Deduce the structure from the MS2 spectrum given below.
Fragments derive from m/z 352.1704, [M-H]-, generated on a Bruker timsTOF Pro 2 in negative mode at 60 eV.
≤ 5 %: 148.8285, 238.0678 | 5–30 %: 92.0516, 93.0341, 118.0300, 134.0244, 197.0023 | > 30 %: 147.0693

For [M-H]- the neutral molecule weighs 352.1704 + 1.0073 = 353.1777.
Mass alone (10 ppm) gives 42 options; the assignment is C17H27N3O3S, error +1.0 ppm, RDBE 6.
Product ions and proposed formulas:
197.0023 C7H5N2O3S-, loss of C10H21N
147.0693 C9H9NO-, loss of C8H17N2O2S
118.0300 C7H4NO-, loss of C10H22N2O2S
92.0516 C6H6N-, loss of C11H20N2O3S
Q: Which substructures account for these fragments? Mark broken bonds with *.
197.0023 *NS(=O)(=O)c1ccc(NC(*)=O)cc1
147.0693 *c1ccc(NC(=O)CC)cc1
118.0300 *C(=O)Nc1ccc(*)cc1
92.0516 *Nc1ccc(*)cc1
Note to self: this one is CCC(=O)Nc1ccc(S(=O)(=O)NCCN2CCCC(C)C2)cc1, C17H27N3O3S.
